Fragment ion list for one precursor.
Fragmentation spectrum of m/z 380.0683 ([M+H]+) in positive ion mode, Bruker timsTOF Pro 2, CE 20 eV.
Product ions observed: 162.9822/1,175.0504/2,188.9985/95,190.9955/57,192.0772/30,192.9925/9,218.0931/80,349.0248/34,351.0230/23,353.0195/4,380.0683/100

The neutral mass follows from [M+H]+ as 380.0683 - 1.0073 = 379.0610 Da.
Neutral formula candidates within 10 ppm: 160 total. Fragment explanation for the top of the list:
C20H14NO5P +0.2 ppm, 92%
C10H12F3N9S2 +0.3 ppm, 92%
C12H10FN9O3S -0.3 ppm, 92%
C16H11F2N3O6 -1.5 ppm, 92%
C16H15Cl2N5O2 +2.0 ppm, 92%
Coverage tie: C16H15Cl2N5O2 and C20H14NO5P. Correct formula C16H15Cl2N5O2, mass error +2.0 ppm, RDBE 11.
Main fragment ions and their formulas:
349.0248 C15H11Cl2N4O2+, loss of CH5N
218.0931 C11H12N3O2+, loss of C5H4Cl2N2
192.0772 C9H10N3O2+, loss of C7H6Cl2N2
188.9985 C7H7Cl2N2+, loss of C9H9N3O2
What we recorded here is N-{2-[(3,5-dichloropyridin-2-yl)amino]ethyl}-3,6-dimethyl-[1,2]oxazolo[5,4-b]pyridine-4-carboxamide, with formula C16H15Cl2N5O2 and SMILES Cc1cc(C(=O)NCCNc2ncc(Cl)cc2Cl)c2c(C)noc2n1.
